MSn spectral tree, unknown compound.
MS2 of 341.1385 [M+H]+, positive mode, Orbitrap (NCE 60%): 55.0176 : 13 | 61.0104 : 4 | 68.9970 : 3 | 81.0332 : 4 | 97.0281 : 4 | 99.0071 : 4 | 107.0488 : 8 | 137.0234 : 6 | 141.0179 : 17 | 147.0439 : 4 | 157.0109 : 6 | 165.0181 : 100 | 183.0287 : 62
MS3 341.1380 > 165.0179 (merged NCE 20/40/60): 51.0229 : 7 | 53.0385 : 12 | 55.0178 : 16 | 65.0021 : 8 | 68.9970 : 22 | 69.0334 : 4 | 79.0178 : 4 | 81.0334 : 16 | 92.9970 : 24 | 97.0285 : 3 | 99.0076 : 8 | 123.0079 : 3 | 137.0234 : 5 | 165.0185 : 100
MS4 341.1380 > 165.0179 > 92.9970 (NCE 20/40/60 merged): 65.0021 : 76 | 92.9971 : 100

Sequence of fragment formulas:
C20H21O5+ -(C12H16O)-> C8H5O4+ -(C3H4O2)-> C5HO2+
FORMULA: C20H20O5
SMILES: c1cc(C2CC(=O)c3c(O)cc(O)c(CC=C(C)C)c3O2)ccc1O
NAME: 8-Prenylnaringenin
REPORTED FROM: Humulus lupulus, Sophora tomentosa, among others
